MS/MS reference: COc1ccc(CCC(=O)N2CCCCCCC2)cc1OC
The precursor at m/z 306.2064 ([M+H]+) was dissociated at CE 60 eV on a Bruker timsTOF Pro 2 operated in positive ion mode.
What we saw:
77.040 (Intensität 0.11)
79.056 (Intensität 0.08)
89.040 (Intensität 0.05)
90.048 (Intensität 0.12)
91.055 (Intensität 0.14)
105.034 (Intensität 0.12)
106.042 (Intensität 0.12)
107.050 (Intensität 0.88)
114.129 (Intensität 0.04)
118.042 (Intensität 0.07)
135.045 (Intensität 0.27)
151.076 (Intensität 1.00)
